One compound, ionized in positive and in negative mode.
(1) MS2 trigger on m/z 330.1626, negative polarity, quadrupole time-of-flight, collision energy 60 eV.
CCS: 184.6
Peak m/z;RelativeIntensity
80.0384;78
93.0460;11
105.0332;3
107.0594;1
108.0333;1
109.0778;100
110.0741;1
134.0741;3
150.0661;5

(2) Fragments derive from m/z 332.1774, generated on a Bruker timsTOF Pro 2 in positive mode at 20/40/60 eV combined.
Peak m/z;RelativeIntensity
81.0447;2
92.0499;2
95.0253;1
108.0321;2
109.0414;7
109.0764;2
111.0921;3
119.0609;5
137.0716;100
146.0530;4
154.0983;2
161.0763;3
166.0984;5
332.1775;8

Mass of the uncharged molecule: 331.1699 from 330.1626 as [M-H]-, 331.1701 from 332.1774 as [M+H]+.
1. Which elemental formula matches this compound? C18H22FN3O2
2. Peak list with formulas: from the [M-H]- precursor, 150.0661 C7H8N3O-, 105.0332 C7H5O-, 93.0460 C5H5N2-, 80.0384 C4H4N2-
3. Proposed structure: n1cc(C(=O)NCC2CCOC2c2ccc(F)cc2)c(CCC)[nH]1
